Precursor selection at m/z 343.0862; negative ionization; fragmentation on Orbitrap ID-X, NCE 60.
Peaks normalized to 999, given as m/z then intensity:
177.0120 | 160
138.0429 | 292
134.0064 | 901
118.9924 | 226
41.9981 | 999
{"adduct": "[M-H]-", "neutral_mass": "344.0943", "candidate_formulas": "C9H19ClFN6O3P (+1.7 ppm), C18H17ClN2O3 (+2.1 ppm), C16H16N4O3S (-2.4 ppm), C14H10F2N8O (-3.2 ppm), C14H15F3N4OS (+4.7 ppm); 45 CHNOPSFCl formulas within 5 ppm", "formula": "C16H16N4O3S", "precursor_ion": "C16H15N4O3S-", "diagnostic_ions": "41.9981 = cyanate", "smiles": "CN1C(=O)NC2(CCN(C(=O)c3ccc4ncsc4c3)CC2)C1=O"}
